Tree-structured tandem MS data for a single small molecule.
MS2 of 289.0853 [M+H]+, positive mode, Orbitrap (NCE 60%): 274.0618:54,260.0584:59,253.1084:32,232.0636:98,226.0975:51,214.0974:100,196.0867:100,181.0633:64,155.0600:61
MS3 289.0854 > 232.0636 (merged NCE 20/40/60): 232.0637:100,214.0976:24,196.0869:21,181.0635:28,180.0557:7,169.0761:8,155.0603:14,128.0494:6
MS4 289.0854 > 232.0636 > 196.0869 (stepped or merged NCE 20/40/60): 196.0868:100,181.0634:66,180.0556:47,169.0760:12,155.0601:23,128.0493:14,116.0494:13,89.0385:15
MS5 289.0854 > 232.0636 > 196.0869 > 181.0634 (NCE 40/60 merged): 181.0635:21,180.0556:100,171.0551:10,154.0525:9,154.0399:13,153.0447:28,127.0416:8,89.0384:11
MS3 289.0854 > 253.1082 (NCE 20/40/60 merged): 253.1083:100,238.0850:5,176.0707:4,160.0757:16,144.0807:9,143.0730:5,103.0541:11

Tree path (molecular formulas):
C14H14ClN4O+ -(C2H3NO)-> C12H11ClN3+ -(ClH)-> C12H10N3+ -(CH3)-> C11H7N3+
C14H14ClN4O+ -(ClH)-> C14H13N4O+
What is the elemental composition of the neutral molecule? C14H13ClN4O. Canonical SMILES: Cc1ccc2c(c1)C(=O)N(C)c1cnc(Cl)nc1N2C.
